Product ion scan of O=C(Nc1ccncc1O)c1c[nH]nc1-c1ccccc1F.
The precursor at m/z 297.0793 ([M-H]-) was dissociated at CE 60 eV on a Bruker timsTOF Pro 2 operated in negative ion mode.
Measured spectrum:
<peaks>
65.015 (2)
108.033 (49)
109.041 (100)
114.034 (6)
133.046 (4)
135.021 (20)
141.048 (19)
161.051 (15)
161.059 (4)
184.050 (4)
186.048 (3)
</peaks>
CCS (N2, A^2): 164.5
